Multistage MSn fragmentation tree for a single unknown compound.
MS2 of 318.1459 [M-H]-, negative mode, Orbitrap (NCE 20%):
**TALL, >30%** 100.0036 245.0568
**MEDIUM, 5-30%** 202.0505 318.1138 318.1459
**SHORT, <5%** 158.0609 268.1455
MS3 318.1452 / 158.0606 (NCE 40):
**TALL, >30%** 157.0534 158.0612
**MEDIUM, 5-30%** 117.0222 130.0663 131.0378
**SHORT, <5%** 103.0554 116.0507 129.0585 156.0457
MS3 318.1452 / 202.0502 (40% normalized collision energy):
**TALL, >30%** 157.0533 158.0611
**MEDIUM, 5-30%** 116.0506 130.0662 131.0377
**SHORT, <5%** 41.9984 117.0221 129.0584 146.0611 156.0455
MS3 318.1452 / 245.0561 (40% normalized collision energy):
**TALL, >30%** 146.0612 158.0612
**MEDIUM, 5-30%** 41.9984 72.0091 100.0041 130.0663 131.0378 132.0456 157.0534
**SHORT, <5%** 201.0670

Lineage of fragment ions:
C16H20N3O4-, minus C6H12N2O3 gives C10H8NO-
C16H20N3O4-, minus C5H12N2O gives C11H8NO3-
C16H20N3O4-, minus C4H11N gives C12H9N2O4-
Composition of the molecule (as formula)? C16H21N3O4. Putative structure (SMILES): CC(C)N(C)C(=O)NC(Cc1c[nH]c2ccc(O)cc12)C(=O)O.
